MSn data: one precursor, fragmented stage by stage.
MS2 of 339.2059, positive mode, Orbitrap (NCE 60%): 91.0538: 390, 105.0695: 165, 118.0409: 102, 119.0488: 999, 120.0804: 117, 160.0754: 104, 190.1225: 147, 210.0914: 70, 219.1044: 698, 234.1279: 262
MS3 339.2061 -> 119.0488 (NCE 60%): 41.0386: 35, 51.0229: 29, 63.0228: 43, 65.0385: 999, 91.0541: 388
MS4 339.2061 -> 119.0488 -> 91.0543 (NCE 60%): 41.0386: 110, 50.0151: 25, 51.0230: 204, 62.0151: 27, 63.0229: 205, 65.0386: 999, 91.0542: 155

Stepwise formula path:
C21H27N2O2+ -(C13H20N2O)-> C8H7O+ -(CO)-> C7H7+
adduct: [M+H]+
formula: C21H26N2O2
smiles: c1cc(C(=O)Nc2ccccc2C(C)C)ccc1CN1CCOCC1
